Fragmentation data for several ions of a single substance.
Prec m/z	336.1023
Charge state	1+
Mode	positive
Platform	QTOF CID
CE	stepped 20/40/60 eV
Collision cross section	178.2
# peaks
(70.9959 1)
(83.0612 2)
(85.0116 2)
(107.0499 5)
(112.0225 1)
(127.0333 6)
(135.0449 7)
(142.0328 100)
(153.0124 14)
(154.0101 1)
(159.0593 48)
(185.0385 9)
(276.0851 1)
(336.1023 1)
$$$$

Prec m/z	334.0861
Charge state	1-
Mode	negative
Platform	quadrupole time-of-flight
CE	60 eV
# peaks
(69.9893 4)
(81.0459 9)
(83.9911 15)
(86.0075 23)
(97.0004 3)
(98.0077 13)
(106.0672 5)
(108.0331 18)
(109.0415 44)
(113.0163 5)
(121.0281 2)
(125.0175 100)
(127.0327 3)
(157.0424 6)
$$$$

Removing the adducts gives 335.0950 from 336.1023 as [M+H]+, 335.0934 from 334.0861 as [M-H]-.
1. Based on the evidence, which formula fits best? C15H17N3O4S
2. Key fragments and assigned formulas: from the [M-H]- precursor, 157.0424 C9H5N2O-, 125.0175 C5H5N2S-, 98.0077 C4H4NS-, 86.0075 C3H4NS-, 83.9911 C3H2NS-
3. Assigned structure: COCc1nc(CNC(=O)NCc2ccc(C(=O)O)cc2)cs1
4. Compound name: 4-{[({[2-(methoxymethyl)-1,3-thiazol-4-yl]methyl}carbamoyl)amino]methyl}benzoic acid
